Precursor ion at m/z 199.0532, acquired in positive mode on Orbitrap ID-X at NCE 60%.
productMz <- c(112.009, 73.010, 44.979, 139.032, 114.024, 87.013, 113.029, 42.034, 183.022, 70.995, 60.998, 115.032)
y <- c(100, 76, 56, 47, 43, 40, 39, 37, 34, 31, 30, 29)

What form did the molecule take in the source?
[M+H]+
Which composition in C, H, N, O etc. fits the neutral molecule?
C8H10N2O2S
Canonical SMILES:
Cc1nc(NC2CC2)sc1C(=O)O
